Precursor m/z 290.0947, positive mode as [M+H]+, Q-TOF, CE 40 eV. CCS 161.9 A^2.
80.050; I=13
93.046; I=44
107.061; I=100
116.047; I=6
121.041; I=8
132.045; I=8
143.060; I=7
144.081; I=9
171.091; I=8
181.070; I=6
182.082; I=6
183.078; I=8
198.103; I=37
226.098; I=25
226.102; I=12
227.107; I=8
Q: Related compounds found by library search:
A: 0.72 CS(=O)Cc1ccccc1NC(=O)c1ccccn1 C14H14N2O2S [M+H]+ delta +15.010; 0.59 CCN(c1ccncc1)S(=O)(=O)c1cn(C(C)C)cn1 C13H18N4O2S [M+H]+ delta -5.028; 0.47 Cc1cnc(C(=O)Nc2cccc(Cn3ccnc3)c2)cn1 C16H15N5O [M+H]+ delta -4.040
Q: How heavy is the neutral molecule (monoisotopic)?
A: 289.0885
Q: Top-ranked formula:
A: C14H15N3O2S
Q: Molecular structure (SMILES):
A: Cc1cnc(C(=O)Nc2ccccc2CS(C)=O)cn1
Q: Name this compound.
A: N-[2-(methanesulfinylmethyl)phenyl]-5-methylpyrazine-2-carboxamide
